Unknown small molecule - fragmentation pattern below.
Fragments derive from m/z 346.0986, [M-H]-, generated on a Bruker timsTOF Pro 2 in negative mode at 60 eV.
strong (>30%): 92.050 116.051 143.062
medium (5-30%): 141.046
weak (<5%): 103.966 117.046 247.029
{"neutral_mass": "347.1052", "formula": "C15H17N5O3S", "rdbe": "10", "groups": "aniline nitrogen; sulfonamide; benzene ring; pyrazole", "smiles": "CC(C)(C)c1nc(NS(=O)(=O)c2cnn(-c3ccccc3)c2)no1"}
